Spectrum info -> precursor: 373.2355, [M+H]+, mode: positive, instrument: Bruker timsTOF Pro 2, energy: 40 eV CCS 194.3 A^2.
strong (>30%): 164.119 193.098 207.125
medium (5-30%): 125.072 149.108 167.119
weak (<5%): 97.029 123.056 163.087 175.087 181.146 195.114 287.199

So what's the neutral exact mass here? 372.2274. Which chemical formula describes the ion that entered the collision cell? C19H29N6O2+. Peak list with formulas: 207.125 C10H15N4O+, 193.098 C10H13N2O2+, 164.119 C9H14N3+. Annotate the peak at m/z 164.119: C9H14N3+. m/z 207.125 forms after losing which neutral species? C9H14N2O. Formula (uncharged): C19H28N6O2. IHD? 9. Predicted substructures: amide; piperidine; imidazole. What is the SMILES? c1cnc(C2OCCC2C(=O)N2CCC(c3n[nH]c(CC)n3)CC2)n1CC.
